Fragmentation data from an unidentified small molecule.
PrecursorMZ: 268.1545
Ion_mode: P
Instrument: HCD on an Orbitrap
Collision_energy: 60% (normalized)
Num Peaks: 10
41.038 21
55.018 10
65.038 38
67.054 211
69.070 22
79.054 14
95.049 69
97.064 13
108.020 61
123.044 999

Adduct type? [M+H]+. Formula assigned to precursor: C14H22NO4+. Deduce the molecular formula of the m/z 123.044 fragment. C7H7O2+. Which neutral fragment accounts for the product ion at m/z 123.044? C7H15NO2. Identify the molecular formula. C14H21NO4. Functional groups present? amide; alcohol; furan. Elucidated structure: c1(C(=O)N(C)CC2(O)CCOCC2)ccoc1CC.
